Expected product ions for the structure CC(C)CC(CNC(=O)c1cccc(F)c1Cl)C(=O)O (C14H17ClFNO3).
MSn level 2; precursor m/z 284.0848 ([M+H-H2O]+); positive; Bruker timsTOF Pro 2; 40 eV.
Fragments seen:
strong (>30%): 156.9863
medium (5-30%): 77.0390 91.0543 93.0702 111.0812 128.9913
weak (<5%): 123.0571 145.1010
